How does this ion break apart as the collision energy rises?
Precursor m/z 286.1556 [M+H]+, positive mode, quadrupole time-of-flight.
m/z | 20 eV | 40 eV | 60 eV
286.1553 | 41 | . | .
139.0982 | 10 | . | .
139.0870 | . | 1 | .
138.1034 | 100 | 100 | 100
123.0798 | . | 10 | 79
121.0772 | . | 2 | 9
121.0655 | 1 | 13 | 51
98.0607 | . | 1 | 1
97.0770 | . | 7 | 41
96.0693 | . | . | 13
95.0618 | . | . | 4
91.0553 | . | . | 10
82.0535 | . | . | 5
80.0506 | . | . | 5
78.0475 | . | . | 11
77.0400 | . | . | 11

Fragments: 138.1034 C7H12N3+; 123.0798 C8H11O+; 121.0655 C8H9O+; 91.0553 C7H7+; 78.0475 C6H6+; 77.0400 C6H5+
Formula: C16H19N3O2
Smiles: CCc1cc(NC(=O)Cc2ccc(OC)cc2)nc(C)n1
